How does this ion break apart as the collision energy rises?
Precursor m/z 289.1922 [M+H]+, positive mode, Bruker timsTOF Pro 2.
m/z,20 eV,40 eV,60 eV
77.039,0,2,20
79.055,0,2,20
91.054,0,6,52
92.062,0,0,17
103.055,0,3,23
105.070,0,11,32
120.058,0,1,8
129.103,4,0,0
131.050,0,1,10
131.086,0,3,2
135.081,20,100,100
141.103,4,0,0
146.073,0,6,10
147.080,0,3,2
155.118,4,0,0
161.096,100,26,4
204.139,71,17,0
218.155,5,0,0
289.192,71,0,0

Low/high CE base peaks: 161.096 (C11H13O+) / 135.081 (C9H11O+).
For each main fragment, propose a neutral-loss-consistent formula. 204.139 C13H18NO+; 161.096 C11H13O+; 135.081 C9H11O+; 105.070 C8H9+; 103.055 C8H7+; 91.054 C7H7+; 79.055 C6H7+; 77.039 C6H5+
Identify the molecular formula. C17H24N2O2
Best-matching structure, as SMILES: C=CCNC(=O)C(C)N1CCCc2cc(OC)ccc2C1
